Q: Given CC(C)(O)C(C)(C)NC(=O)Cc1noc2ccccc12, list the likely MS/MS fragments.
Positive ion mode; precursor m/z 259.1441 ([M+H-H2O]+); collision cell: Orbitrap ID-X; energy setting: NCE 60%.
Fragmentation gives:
55.0540 (100, C4H7+), 83.0851 (46, C6H11+), 95.0487 (20), 100.1116 (27, C6H14N+), 104.0491 (23, C7H6N+), 132.0440 (23, C8H6NO+), 150.0545 (61), 160.0389 (34, C9H6NO2+)
